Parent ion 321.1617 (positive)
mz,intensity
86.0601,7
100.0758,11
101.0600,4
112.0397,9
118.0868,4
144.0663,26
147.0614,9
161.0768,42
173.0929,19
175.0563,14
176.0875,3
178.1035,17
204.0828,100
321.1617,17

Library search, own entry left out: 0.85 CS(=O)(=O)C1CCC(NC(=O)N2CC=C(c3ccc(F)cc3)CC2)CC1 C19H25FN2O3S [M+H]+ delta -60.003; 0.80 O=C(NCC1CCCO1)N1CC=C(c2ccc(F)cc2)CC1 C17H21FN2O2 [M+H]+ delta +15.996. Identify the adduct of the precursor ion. [M+H]+. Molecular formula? C17H21FN2O3. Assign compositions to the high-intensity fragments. 204.0828 C12H11FNO+; 178.1035 C11H13FN+; 175.0563 C11H8FO+; 173.0929 C7H13N2O3+; 161.0768 C11H10F+; 147.0614 C10H8F+; 144.0663 C6H10NO3+; 100.0758 C5H10NO+. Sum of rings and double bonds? 8. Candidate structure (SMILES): COC(=O)CCCNC(=O)N1CC=C(c2ccc(F)cc2)CC1. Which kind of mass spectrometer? Bruker timsTOF Pro 2. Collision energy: 20 eV. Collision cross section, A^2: 180.6.
